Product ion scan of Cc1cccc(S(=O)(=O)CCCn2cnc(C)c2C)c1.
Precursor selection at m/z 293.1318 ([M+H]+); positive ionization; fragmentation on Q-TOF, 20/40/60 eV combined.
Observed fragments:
(293.1323, 100.0)
(91.0545, 75.0)
(197.0636, 31.5)
(95.0606, 18.4)
(110.0842, 17.5)
(137.1078, 15.1)
(96.0682, 15.0)
(155.0166, 13.5)
